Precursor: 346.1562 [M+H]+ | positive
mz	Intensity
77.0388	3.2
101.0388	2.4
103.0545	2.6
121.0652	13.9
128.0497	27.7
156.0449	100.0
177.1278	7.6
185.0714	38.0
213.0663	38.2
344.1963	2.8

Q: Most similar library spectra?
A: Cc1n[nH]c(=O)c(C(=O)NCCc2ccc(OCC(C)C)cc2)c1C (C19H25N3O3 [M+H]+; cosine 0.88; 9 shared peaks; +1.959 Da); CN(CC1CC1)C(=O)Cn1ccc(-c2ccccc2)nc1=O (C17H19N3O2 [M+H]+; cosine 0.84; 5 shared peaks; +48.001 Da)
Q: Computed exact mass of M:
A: 345.1477
Q: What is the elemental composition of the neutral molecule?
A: C21H19N3O2
Q: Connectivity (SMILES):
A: C1CCN(C(=O)CNC(=O)c2cccc3cccnc23)c2ccccc21
Q: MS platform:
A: Bruker timsTOF Pro 2
Q: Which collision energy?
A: 20/40/60 eV combined
Q: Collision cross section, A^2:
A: 186.2
